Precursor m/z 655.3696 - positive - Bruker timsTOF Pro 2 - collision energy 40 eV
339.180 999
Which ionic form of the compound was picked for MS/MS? [2M+Na]+. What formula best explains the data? C17H24N4O2. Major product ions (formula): 339.180 C17H24N4NaO2+. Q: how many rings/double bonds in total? 8.
